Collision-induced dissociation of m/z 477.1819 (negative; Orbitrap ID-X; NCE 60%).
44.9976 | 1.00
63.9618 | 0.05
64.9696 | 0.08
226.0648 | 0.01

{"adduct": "[M+HCOO]-", "neutral_mass": "432.1831", "formula": "C21H28N4O4S", "precursor_ion": "C22H29N4O6S-", "smiles": "c1cccnc1N1CCN(S(=O)(=O)CCCNC(=O)Cc2ccc(OC)cc2)CC1"}
